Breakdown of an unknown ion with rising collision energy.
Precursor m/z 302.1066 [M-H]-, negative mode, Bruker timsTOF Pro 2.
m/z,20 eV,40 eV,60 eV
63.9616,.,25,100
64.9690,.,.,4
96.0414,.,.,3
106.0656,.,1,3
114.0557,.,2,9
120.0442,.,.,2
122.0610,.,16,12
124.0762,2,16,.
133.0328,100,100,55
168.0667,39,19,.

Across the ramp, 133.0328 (C5H9O2S-) is the base peak at the low end and 63.9616 (O2S-) at the high end.
Fragments: 168.0667 C8H10NO3-, 133.0328 C5H9O2S-, 124.0762 C7H10NO-, 122.0610 C7H8NO-, 63.9616 O2S-
Formula: C13H21NO5S
Smiles: O=C(O)C1CCCN1C(=O)CCS(=O)(=O)C1CCCC1
